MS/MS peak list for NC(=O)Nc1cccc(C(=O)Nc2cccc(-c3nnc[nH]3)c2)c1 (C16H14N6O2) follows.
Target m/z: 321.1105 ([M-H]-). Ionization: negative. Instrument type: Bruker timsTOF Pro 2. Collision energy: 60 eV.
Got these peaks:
131.050  4; 142.039  25;
142.042  20; 157.041  7;
158.058  4; 158.061  11;
185.047  100; 236.085  5
CCS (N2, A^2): 181.3
